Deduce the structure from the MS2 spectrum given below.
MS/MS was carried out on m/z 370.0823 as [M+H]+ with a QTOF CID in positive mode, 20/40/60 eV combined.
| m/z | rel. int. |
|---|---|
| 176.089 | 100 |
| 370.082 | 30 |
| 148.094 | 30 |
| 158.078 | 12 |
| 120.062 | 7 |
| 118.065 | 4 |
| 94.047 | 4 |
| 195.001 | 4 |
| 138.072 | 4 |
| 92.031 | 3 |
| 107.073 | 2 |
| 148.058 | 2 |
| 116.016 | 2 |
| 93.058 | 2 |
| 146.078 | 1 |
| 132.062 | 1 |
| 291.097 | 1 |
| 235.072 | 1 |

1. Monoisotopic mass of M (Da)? 369.0741
2. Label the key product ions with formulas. 176.089 C8H12F2NO+, 158.078 C8H10F2N+, 148.094 C7H12F2N+, 138.072 C8H9FN+, 120.062 C5H8F2N+, 94.047 C3H6F2N+, 92.031 C3H4F2N+
3. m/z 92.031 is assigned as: C3H4F2N+
4. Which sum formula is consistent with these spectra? C11H17F2N5O3S2
5. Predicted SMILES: CS(=O)(=O)Nc1nnc(NC(=O)C2CCN(CC(F)F)CC2)s1
